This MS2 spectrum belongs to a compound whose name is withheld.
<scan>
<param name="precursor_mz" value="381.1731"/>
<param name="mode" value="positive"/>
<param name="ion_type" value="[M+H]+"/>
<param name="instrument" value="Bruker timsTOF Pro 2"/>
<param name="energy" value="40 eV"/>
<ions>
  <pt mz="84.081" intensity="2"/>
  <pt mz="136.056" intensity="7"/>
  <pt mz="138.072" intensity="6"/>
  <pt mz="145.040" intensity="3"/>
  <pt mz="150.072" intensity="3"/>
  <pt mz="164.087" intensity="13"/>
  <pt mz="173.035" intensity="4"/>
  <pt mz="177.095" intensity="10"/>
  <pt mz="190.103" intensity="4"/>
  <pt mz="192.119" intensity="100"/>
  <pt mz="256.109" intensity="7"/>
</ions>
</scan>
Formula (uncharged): C21H21FN4O2. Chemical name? N-[1-(4-fluoro-2-methylphenyl)piperidin-3-yl]-4-oxo-3,4-dihydrophthalazine-1-carboxamide. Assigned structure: Cc1cc(F)ccc1N1CCCC(NC(=O)c2n[nH]c(=O)c3ccccc23)C1.
